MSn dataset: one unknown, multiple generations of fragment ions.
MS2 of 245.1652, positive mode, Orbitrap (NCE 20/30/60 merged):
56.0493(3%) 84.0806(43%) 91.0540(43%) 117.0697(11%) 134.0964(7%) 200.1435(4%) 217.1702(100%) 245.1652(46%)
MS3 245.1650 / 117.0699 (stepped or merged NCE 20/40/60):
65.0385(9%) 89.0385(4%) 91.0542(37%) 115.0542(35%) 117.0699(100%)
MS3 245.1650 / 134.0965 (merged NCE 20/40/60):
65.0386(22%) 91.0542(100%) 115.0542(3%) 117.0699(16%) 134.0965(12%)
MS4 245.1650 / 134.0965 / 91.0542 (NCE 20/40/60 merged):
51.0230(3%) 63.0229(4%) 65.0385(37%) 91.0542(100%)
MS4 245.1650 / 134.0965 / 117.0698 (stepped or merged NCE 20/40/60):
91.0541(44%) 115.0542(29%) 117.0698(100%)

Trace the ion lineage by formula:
C15H21N2O+, minus C6H12N2O gives C9H9+
C15H21N2O+, minus C6H9NO gives C9H12N+, minus C2H5N gives C7H7+
C15H21N2O+, minus C6H9NO gives C9H12N+, minus H3N gives C9H9+
Q: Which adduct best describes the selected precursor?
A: [M+H]+
Q: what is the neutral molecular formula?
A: C15H20N2O
Q: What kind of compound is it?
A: Carboxylic acids and derivatives / Amino acids, peptides, and analogues
Q: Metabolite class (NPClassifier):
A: Alkaloids > Lysine alkaloids > Quinolizidine alkaloids
Q: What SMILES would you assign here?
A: O=C1NC(Cc2ccccc2)CN2CCCCC12
Q: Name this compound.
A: Verruculotoxin
Q: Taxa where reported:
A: Talaromyces verruculosus
